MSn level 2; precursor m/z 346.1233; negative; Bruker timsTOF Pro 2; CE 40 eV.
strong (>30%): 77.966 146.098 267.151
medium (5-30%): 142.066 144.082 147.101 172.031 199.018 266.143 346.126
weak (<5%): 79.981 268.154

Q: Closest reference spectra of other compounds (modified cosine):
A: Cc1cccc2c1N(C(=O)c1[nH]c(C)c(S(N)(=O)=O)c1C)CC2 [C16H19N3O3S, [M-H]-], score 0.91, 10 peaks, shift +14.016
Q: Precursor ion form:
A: [M-H]-
Q: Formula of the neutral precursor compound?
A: C17H21N3O3S
Q: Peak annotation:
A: 267.151 C17H19N2O-; 172.031 C6H8N2O2S-; 146.098 C10H12N-; 144.082 C10H10N-; 77.966 NO2S-
Q: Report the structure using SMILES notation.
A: Cc1ccc2c(c1)N(C(=O)c1[nH]c(C)c(S(N)(=O)=O)c1C)CCC2
Q: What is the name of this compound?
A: 2,4-dimethyl-5-(7-methyl-1,2,3,4-tetrahydroquinoline-1-carbonyl)-1H-pyrrole-3-sulfonamide
